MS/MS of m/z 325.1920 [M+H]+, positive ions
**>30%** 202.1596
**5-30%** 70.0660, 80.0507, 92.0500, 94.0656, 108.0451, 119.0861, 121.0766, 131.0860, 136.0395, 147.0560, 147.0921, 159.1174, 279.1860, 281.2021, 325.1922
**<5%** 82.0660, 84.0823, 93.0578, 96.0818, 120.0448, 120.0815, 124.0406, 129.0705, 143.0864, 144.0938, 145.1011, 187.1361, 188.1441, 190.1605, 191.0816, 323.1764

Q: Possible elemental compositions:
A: C10H25FN8OS (-2.7 ppm), C20H24N2O2 (+2.9 ppm), C17H28ClF3 (+4.8 ppm), C14H29ClN2O4 (+9.7 ppm); 27 CHNOPSFCl formulas within 10 ppm
Q: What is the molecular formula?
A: C20H24N2O2
Q: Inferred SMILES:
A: c1c(C)cc(C)cc1C1CCN(Cc2ncccc2C(=O)O)CC1
Q: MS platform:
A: Bruker timsTOF Pro 2
Q: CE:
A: 40 eV
Q: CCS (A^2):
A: 186.3
